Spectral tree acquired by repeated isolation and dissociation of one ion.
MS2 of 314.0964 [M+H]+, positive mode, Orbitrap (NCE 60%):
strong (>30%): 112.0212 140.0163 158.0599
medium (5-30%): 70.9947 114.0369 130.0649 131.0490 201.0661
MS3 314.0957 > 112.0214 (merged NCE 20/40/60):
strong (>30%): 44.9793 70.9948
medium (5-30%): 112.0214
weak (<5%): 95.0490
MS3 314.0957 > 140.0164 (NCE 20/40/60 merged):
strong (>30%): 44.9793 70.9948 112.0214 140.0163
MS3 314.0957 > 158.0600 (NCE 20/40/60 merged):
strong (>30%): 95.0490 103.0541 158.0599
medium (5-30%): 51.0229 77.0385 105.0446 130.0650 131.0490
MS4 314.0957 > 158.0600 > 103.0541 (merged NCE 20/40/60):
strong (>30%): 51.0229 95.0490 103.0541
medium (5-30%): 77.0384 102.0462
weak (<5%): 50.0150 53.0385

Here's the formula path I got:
C16H16N3O2S+ -(C11H10N2O2)-> C5H6NS+
C16H16N3O2S+ -(C10H10N2O)-> C6H6NOS+
C16H16N3O2S+ -(C6H8N2OS)-> C10H8NO+ -(C2HNO)-> C8H7+
From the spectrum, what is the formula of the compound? C16H15N3O2S
SMILES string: c1cc(CNC(=O)c2sc(C)nc2C)cnc1-c1ccco1
